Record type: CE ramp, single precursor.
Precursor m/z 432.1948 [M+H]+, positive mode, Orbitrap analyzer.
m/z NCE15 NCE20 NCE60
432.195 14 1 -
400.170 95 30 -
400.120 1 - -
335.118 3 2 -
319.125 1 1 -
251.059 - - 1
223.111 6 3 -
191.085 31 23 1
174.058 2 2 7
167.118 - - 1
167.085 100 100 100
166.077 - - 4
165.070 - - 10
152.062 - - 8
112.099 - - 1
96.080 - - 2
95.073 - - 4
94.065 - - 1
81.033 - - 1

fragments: 400.170 C21H26N3O3S+, 191.085 C7H15N2O2S+, 167.085 C13H11+
formula: C22H29N3O4S
smiles: COC1(CNC(=O)NC(c2ccccc2)c2ccccc2)CCN(S(C)(=O)=O)CC1
